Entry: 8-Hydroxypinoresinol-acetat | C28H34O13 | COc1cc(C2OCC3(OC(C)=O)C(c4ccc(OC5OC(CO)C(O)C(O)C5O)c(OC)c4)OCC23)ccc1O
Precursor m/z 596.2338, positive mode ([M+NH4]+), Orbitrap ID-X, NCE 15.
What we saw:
(153.055,3) C8H9O3+|(180.087,4)|(187.076,8) C12H11O2+|(203.071,3) C12H11O3+|(205.087,9) C12H13O3+|(233.082,100) C13H13O4+|(293.103,6) C15H17O6+|(311.129,2) C19H19O4+|(321.113,2) C20H17O4+|(327.123,5) C19H19O5+|(339.123,13) C20H19O5+|(357.134,48) C20H21O6+
